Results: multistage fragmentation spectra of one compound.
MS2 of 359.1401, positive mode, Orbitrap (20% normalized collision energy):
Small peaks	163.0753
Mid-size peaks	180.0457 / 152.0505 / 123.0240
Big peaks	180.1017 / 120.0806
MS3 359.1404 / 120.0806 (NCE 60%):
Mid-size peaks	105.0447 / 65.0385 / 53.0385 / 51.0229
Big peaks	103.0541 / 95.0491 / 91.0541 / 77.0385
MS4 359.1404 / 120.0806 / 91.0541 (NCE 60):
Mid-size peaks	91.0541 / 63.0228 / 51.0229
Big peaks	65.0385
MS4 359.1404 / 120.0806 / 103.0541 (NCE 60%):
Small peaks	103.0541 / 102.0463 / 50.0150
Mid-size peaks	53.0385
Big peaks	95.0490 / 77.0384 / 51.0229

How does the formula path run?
C19H20FN2O4+, minus C11H10FNO4 gives C8H10N+, minus CH3N gives C7H7+
C19H20FN2O4+, minus C11H10FNO4 gives C8H10N+, minus H3N gives C8H7+
1. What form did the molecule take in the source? [M+H]+
2. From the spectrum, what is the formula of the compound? C19H19FN2O4
3. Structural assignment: COC(=O)C(Cc1ccccc1)NC(=O)CNC(=O)c1ccc(F)cc1
